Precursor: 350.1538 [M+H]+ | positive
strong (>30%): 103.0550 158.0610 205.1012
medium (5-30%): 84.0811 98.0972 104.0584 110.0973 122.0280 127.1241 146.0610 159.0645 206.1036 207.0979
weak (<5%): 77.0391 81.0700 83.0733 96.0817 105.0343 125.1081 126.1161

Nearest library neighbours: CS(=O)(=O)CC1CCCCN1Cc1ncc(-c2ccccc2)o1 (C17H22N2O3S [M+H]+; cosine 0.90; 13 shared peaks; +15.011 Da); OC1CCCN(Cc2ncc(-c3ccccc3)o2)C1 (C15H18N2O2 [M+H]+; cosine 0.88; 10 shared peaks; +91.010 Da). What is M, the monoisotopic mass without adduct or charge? 349.1460. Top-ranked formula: C17H23N3O3S. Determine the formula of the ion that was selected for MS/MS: C17H24N3O3S+. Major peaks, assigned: 158.0610 C10H8NO+; 146.0610 C9H8NO+; 127.1241 C7H15N2+; 126.1161 C7H14N2+; 122.0280 C3H8NO2S+; 110.0973 C7H12N+; 98.0972 C6H12N+; 84.0811 C5H10N+. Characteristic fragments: 84.0811 = tetrahydropyridinium (piperidine type); 77.0391 = phenyl. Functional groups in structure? tertiary amine, sulfonamide, benzene ring, piperidine. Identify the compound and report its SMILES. c1(CN2CCCCC2CNS(C)(=O)=O)ncc(-c2ccccc2)o1. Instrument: Bruker timsTOF Pro 2. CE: 40 eV. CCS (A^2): 183.2.
